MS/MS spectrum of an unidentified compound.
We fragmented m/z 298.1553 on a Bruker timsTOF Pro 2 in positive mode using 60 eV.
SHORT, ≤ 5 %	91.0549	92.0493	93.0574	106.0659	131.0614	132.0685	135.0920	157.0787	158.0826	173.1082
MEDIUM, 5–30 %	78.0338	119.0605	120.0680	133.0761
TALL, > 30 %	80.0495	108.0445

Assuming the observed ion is [M+H]+, M is 298.1553 - 1.0073 = 297.1480 Da.
Exam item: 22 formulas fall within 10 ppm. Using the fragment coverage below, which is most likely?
C17H19N3O2 +1.0 ppm, 97%
C14H20FN3O3 -2.8 ppm, 97%
C15H24NO3P -4.6 ppm, 73%
C16H24ClNO2 -5.2 ppm, 72%
C10H16FN9O +6.2 ppm, 97%
Tie-break: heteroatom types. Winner C17H19N3O2 (+1.0 ppm, RDBE 10); runner-up C14H20FN3O3 needs more element kinds.
Consistent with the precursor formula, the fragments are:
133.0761 C8H9N2+, loss of C9H11NO2
120.0680 C7H8N2+, loss of C10H12NO2
119.0605 C7H7N2+, loss of C10H13NO2
108.0445 C6H6NO+, loss of C11H14N2O
80.0495 C5H6N+, loss of C12H14N2O2
Pretty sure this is C1(C)CN(C(=O)c2[nH]ccc2C)c2ccccc2N(C)C1=O - formula checks out as C17H19N3O2.
